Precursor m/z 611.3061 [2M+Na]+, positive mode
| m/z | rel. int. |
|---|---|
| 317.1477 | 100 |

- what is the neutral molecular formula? C15H22N2O4
- Instrument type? Bruker timsTOF Pro 2
- CE: 40 eV
- Collision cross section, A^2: 255.3
